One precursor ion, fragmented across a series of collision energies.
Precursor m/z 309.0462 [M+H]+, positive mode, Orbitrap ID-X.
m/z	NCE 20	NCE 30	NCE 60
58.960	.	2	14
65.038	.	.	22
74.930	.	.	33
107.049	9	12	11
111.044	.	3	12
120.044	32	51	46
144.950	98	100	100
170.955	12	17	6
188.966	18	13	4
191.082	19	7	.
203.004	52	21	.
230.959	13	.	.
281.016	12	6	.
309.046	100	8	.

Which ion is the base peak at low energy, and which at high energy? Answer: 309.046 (C14H14ClN2O2S+) and 144.950 (C5H2ClOS+), respectively.
Based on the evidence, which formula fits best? C14H13ClN2O2S. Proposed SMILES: CCOc1ccccc1C=NNC(=O)c1ccc(Cl)s1.
